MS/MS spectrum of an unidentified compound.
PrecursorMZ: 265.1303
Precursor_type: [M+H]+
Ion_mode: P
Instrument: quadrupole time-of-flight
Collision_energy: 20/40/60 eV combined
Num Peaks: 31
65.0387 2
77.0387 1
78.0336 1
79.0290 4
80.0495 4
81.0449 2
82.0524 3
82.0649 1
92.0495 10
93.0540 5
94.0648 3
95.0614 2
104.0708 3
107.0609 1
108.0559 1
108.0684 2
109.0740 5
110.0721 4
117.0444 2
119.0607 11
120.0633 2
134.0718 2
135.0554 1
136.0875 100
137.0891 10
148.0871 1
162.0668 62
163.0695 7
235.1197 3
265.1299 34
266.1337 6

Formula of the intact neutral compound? C12H16N4O3. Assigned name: 1-(6-cyclopropylpyridazin-3-yl)-3-[(1,3-dioxolan-4-yl)methyl]urea. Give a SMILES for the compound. C1(c2ccc(NC(=O)NCC3COCO3)nn2)CC1.
